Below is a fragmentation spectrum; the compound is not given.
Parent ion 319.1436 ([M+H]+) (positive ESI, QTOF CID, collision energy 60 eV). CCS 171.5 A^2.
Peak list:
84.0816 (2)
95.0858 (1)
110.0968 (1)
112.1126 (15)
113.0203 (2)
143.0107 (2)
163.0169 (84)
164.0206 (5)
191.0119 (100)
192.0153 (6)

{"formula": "C15H18F4N2O", "smiles": "O=C(NCCC1CCCNC1)c1cccc(C(F)(F)F)c1F"}
